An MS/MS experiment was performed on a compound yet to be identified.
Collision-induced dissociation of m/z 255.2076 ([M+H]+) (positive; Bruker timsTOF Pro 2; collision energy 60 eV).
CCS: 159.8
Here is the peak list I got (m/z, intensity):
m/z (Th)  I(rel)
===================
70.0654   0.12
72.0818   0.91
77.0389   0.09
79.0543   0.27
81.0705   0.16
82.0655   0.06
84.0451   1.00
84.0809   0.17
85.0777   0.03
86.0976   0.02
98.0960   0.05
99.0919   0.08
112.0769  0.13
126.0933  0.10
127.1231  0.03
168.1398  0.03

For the [M+H]+ case the neutral comes to 255.2076 - 1.0073 = 254.2003 Da.
Tolerance 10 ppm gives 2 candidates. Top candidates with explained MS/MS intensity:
C14H26N2O2 +3.5 ppm, 96%
C7H23FN8O +9.6 ppm, 30%
Unlike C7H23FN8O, C14H26N2O2 can explain m/z 126.0933, namely as C7H12NO+.
The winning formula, C14H26N2O2, shows a +3.5 ppm deviation and RDBE 3.
Fragment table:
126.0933 C7H12NO+, loss of C7H15NO
112.0769 C6H10NO+, loss of C8H17NO
84.0809 C5H10N+, loss of C9H17NO2
84.0451 C4H6NO+, loss of C10H21NO
81.0705 C6H9+, loss of C8H18N2O2
79.0543 C6H7+, loss of C8H20N2O2
77.0389 C6H5+, loss of C8H22N2O2
72.0818 C4H10N+, loss of C10H17NO2
70.0654 C4H8N+, loss of C10H19NO2; pyrrolinium (proline/pyrrolidine immonium)
Structural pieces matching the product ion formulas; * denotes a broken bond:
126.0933 *C1CCN(C(C)C)C1=O
84.0809 *CCN(*)C(C)C
72.0818 *CN(*)C(C)C
70.0654 *CN(*)C(C)C
The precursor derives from 3-{methyl[(oxan-3-yl)methyl]amino}-1-(propan-2-yl)pyrrolidin-2-one (C14H26N2O2), SMILES N(C)(CC1CCCOC1)C1CCN(C(C)C)C1=O.
